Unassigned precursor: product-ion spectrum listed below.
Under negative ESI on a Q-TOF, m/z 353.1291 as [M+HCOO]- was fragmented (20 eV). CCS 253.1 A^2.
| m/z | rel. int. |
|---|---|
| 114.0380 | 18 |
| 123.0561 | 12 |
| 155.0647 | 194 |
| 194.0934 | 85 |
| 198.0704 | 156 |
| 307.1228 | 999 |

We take [M+HCOO]-, so the intact neutral weighs 353.1291 - 44.9982 = 308.1309 Da.
Exam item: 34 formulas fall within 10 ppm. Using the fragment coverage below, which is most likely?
C12H14F2N8 -0.2 ppm, 100%
C14H20N4O2S +0.6 ppm, 100%
C10H16N10S +9.4 ppm, 100%
Tie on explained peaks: C14H20N4O2S vs C12H14F2N8. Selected C14H20N4O2S at +0.6 ppm, RDBE 7.
Sub-formulas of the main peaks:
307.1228 C14H19N4O2S-, loss of formic acid from the adduct (CH2O2)
198.0704 C8H12N3OS-, loss of C7H9NO3
194.0934 C9H12N3O2-, loss of C6H9NO2S
155.0647 C7H11N2S-, loss of C8H10N2O4
The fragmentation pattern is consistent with Cc1nc(C)c(C(C)NC(=O)NCc2c(C)noc2C)s1, formula C14H20N4O2S.
